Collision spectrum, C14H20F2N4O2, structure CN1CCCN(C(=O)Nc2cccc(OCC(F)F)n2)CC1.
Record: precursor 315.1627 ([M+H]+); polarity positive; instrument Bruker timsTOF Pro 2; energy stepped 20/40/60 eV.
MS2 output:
s, > 30 %: 115.1236 [C6H15N2+], 201.0474 [C8H7F2N2O2+]. m, 5–30 %: 119.0246, 91.0296 [C5H3N2+], 181.0413 [C8H6FN2O2+], 158.0416 [C7H6F2NO+], 87.0919 [C4H11N2+], 137.0349 [C6H5N2O2+], 94.0293 [C5H4NO+], 136.0274 [C6H4N2O2+]. w, ≤ 5 %: 108.0322 [C5H4N2O+], 72.0810 [C4H10N+], 93.0210.
Collision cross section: 163.0
